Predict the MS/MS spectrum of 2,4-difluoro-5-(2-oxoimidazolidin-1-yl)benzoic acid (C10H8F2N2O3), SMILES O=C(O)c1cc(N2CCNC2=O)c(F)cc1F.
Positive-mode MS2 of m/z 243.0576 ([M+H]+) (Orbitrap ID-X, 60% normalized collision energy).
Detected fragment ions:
strong (>30%): 127.0352 134.0399 [C8H5FN+] 141.0384 [C7H5F2N+]
medium (5-30%): 101.0196 107.0291 122.0398 [C7H5FN+] 128.0304 [C6H4F2N+] 140.0306 [C7H4F2N+] 142.0099 [C6H2F2NO+] 142.0462 [C7H6F2N+] 149.0509 [C8H6FN2+] 152.0505 [C8H7FNO+] 170.0413 [C8H6F2NO+] 171.0366 [C7H5F2N2O+] 173.0283 [C7H5F2NO2+] 197.0520 [C9H7F2N2O+]
weak (<5%): 123.0476 [C7H6FN+] 129.0146 [C6H3F2O+] 153.0383 [C8H5F2N+] 177.0459 [C9H6FN2O+]
